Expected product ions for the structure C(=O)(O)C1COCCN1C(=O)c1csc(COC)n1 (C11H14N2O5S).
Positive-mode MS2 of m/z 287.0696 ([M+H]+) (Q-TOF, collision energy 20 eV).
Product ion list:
dominant: 156.0123; 241.0648 | intermediate: 86.0606; 174.0228; 209.0385; 255.0439; 287.0706 | minor: 126.0015
CCS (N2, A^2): 160.9
